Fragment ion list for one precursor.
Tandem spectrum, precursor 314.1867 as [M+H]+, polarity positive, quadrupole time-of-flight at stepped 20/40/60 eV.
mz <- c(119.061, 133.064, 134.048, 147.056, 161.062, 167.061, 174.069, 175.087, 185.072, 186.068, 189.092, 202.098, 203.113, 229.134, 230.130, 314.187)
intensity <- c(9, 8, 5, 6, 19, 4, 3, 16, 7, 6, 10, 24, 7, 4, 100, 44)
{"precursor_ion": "C18H24N3O2+", "fragments": "230.130 C13H16N3O+, 229.134 C14H17N2O+, 202.098 C11H12N3O+, 186.068 C10H8N3O+, 185.072 C11H9N2O+, 175.087 C10H11N2O+, 147.056 C8H7N2O+, 119.061 C7H7N2+", "formula": "C18H23N3O2", "rdbe": "9", "smiles": "CCn1c(=O)c(N2CC(C)OC(C3CC3)C2)nc2ccccc21"}
